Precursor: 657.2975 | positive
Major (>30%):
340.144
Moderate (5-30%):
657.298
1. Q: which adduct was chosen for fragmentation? [2M+Na]+
2. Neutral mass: 317.1540
3. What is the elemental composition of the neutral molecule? C17H20FN3O2
4. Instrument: Bruker timsTOF Pro 2
5. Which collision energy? 20 eV
6. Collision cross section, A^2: 232.6
